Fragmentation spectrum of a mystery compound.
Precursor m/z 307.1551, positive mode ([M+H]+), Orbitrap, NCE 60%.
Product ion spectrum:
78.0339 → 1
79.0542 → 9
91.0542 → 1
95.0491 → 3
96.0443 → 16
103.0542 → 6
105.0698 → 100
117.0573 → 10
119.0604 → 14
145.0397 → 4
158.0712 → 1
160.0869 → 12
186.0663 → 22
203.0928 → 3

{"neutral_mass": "306.1481", "precursor_ion": "C18H19N4O+", "fragments": "186.0663 C10H8N3O+; 160.0869 C9H10N3+; 117.0573 C8H7N+; 105.0698 C8H9+; 103.0542 C8H7+; 79.0542 C6H7+", "formula": "C18H18N4O", "rdbe": "12", "groups": "amide; benzene ring; pyridine; pyrazole", "smiles": "C(C)(NC(=O)c1cnn(-c2ccccn2)c1C)c1ccccc1"}
